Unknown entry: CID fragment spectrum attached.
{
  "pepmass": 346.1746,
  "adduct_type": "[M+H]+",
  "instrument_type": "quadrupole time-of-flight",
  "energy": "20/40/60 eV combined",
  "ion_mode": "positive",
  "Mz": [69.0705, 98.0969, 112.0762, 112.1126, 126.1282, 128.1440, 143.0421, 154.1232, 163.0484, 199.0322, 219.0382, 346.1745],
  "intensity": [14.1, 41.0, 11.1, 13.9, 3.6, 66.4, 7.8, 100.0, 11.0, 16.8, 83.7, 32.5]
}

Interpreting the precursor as [M+H]+ gives M = 346.1746 - 1.0073, i.e. 345.1673 Da.
There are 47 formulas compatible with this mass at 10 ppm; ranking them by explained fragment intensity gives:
C16H22F3N3O2 +2.6 ppm, 100%
C14H27N5OS2 +4.7 ppm, 95%
C14H19N9O2 +3.3 ppm, 93%
C17H26F2NO2P +1.2 ppm, 77%
C16H22F3N3O2 is favoured by the fragmentation data (+2.6 ppm; RDBE 6).
Breaking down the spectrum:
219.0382 C8H6F3N2O2+, loss of C8H17N
199.0322 C8H5F2N2O2+, loss of C8H18FN
154.1232 C9H16NO+, loss of C7H7F3N2O
128.1440 C8H18N+, loss of C8H5F3N2O2
112.1126 C7H14N+, loss of C9H9F3N2O2
98.0969 C6H12N+, loss of C10H11F3N2O2
69.0705 C5H9+, loss of C11H14F3N3O2
Product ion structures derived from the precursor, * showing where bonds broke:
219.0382 *C(=O)Nc1cccn(CC(F)(F)F)c1=O
154.1232 *C(=O)N1CCC(C)C(C)(C)C1
128.1440 *N1CCC(C)C(C)(C)C1
69.0705 *C(C)C(*)(C)C
Identity: 3,3,4-trimethyl-N-[2-oxo-1-(2,2,2-trifluoroethyl)-1,2-dihydropyridin-3-yl]piperidine-1-carboxamide, C16H22F3N3O2, structure CC1CCN(C(=O)Nc2cccn(CC(F)(F)F)c2=O)CC1(C)C.
